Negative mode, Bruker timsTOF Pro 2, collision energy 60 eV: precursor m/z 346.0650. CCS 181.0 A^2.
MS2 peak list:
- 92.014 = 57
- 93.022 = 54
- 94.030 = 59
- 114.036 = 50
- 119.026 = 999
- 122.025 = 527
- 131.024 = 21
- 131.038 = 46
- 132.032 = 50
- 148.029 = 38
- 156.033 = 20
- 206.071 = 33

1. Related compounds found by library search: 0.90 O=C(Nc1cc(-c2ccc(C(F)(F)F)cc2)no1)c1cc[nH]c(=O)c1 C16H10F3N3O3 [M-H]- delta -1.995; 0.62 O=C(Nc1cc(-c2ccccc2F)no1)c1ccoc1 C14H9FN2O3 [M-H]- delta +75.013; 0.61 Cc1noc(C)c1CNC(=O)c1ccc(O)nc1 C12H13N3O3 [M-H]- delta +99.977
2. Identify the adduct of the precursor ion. [M-H]-
3. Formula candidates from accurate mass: C9H17ClF2N5O3P (-0.8 ppm), C16H11F2N3O4 (+1.5 ppm), C10H20F2N3O2PS2 (+5.8 ppm), C9H16F2N3O7P (+8.3 ppm); 103 CHNOPSFCl formulas within 10 ppm
4. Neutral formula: C16H11F2N3O4
5. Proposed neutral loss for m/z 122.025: C10H6F2N2O2
6. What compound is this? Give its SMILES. O=C(Nc1cc(-c2ccc(OC(F)F)cc2)no1)c1cc[nH]c(=O)c1
